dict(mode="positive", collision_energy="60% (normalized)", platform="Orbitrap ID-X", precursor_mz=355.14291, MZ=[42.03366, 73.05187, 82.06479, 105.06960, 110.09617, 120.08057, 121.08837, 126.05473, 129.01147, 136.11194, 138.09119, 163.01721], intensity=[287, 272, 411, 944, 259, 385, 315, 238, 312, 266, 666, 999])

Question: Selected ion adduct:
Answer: [M+H]+
Question: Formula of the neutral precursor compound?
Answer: C15H22N4O4S
Question: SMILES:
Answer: CN1CC2(CC3CCC(C2)N3S(=O)(=O)c2cn(C)cn2)OCC1=O
